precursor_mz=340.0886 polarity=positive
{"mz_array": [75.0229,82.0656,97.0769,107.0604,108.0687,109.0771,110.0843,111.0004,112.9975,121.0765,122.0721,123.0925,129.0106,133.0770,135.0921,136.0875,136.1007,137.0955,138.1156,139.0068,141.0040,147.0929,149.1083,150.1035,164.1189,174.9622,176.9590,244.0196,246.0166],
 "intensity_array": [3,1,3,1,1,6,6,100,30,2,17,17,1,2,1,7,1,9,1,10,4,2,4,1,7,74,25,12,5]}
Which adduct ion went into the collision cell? [M+H]+. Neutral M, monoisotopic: 339.0808. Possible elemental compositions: C11H21Cl2F2NO4 (-0.7 ppm), C15H18ClN3O2S (+1.5 ppm), C21H13N3S (-5.0 ppm), C8H19ClFN3O8 (-9.3 ppm); 90 CHNOPSFCl formulas within 10 ppm. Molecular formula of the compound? C15H18ClN3O2S. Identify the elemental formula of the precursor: C15H19ClN3O2S+. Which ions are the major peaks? 174.9622 C6H4ClO2S+; 122.0721 C6H8N3+; 111.0004 C6H4Cl+. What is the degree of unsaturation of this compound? 8. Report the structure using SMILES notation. Cc1c(C2CCCN2S(=O)(=O)c2ccc(Cl)cc2)cnn1C. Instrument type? Bruker timsTOF Pro 2. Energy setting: 40 eV. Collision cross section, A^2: 179.3.
